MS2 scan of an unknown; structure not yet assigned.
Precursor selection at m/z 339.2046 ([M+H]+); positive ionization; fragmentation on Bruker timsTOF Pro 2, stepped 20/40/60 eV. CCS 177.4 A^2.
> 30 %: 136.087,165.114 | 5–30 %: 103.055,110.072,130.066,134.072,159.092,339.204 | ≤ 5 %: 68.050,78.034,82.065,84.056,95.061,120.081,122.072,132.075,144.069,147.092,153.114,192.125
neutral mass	338.1967
precursor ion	C17H23N8+
fragments	165.114 C8H13N4+; 136.087 C7H10N3+; 134.072 C7H8N3+; 110.072 C5H8N3+; 103.055 C8H7+
formula	C17H22N8
rdbe	11
groups	secondary amine, benzene ring
smiles	Cc1nc2n(n1)CC(NCc1nnnn1-c1c(C)cccc1C)CC2
